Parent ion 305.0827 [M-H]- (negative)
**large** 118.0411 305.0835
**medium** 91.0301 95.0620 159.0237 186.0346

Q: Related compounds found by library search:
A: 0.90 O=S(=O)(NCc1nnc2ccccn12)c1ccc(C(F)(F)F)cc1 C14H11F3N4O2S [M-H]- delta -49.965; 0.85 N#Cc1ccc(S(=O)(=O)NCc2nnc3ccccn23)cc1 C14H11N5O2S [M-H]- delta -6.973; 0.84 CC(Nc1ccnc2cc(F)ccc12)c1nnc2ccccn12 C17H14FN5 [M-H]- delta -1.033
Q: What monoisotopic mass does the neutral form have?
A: 306.0899
Q: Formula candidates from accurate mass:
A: C12H14N6O2S (+0.3 ppm), C9H18ClF3N4S (+2.3 ppm), C14H12F2N4O2 (-9.3 ppm); 60 CHNOPSFCl formulas within 10 ppm
Q: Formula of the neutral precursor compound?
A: C12H14N6O2S
Q: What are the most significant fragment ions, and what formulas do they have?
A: 186.0346 C6H8N3O2S-, 159.0237 C5H7N2O2S-, 118.0411 C6H4N3-, 95.0620 C5H7N2-
Q: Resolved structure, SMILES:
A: CCn1cc(S(=O)(=O)NCc2nnc3ccccn23)cn1
Q: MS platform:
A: Bruker timsTOF Pro 2
Q: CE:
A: 20/40/60 eV combined
Q: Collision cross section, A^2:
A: 170.2
